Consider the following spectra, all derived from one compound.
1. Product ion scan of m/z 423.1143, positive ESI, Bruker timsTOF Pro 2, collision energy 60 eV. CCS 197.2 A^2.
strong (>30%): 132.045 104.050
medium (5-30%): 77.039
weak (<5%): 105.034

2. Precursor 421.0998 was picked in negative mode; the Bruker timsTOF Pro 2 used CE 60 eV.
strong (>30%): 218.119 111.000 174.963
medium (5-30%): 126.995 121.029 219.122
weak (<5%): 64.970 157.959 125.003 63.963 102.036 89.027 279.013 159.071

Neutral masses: 422.1070 from 423.1143 as [M+H]+, 422.1071 from 421.0998 as [M-H]-.
{"formula": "C20H23ClN2O4S", "fragments": "from the [M-H]- precursor, 218.119 C13H16NO2-; 174.963 C6H4ClO2S-; 157.959 C6H3ClOS-; 111.000 C6H4Cl-; 64.970 HO2S-", "smiles": "CC1CN(C(=O)c2ccc(CNS(=O)(=O)c3cccc(Cl)c3)cc2)CC(C)O1"}
